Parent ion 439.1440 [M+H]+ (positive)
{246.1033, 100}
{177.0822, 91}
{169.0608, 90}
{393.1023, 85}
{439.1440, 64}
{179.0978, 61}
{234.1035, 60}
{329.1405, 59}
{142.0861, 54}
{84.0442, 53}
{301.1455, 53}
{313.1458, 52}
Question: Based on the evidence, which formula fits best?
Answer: C19H23FN4O5S
Question: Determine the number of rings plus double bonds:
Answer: 10
Question: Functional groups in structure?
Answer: ester; amide; aniline nitrogen; sulfonamide; benzene ring; piperazine; aryl fluoride
Question: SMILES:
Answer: CCOC(=O)C1=CN(CC(=O)N2CCN(c3ccc(F)cc3)CC2)S(=O)(=O)N=C1C
Question: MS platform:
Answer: Orbitrap ID-X
Question: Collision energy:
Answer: NCE 30%
